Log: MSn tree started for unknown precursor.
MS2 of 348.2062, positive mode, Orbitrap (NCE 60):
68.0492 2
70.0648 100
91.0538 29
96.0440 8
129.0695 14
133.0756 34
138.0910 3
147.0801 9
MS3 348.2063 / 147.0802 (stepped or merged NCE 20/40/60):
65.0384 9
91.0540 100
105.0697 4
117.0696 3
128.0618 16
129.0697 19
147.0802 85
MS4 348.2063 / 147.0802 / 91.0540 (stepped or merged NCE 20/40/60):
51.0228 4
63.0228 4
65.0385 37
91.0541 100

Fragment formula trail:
C22H26N3O+, minus C12H15N3 gives C10H11O+, minus C3H4O gives C7H7+
1. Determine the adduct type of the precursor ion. [M+H]+
2. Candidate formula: C22H25N3O
3. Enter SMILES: Cc1nc2ccccc2n1C1CCN(C(=O)CCCc2ccccc2)C1
